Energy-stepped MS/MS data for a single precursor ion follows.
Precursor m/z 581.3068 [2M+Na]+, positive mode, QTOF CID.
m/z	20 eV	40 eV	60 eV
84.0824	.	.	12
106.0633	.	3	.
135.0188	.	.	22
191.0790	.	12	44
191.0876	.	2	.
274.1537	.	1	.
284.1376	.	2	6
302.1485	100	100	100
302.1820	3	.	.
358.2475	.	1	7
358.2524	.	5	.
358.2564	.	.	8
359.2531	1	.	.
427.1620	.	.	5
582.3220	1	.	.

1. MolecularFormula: C14H21N3O3
2. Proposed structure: c1(C(=O)N2CCCCC2C(=O)O)cnn(C(C)(C)C)c1
